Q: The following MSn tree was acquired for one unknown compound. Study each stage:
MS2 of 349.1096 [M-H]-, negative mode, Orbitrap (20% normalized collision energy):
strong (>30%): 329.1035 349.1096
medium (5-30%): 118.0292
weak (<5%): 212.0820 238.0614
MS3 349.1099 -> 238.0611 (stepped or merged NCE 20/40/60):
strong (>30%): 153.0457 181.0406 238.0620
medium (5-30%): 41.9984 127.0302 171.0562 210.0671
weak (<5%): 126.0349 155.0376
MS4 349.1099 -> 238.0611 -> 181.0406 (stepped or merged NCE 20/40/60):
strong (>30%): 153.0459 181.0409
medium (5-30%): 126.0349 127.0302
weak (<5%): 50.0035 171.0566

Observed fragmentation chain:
C19H14FN4O2- -(C6H6FN)-> C13H8N3O2- -(C2H3NO)-> C11H5N2O-
{"formula": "C19H15FN4O2", "smiles": "Cc1nnc(-c2ccc3ccn(CC(=O)Nc4ccccc4F)c3c2)o1"}
